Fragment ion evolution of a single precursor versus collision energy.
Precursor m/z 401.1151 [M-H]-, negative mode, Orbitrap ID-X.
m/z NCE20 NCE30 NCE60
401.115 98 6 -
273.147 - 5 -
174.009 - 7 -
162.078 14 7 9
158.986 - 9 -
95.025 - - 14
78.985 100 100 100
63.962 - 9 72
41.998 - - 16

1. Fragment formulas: 95.025 C4H3N2O-, 78.985 CH3O2S-, 63.962 O2S-
2. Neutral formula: C18H21F3N2O3S
3. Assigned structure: c1(C(C)S(C)(=O)=O)nc(C2(c3cccc(C(F)(F)F)c3)CCCCC2)no1
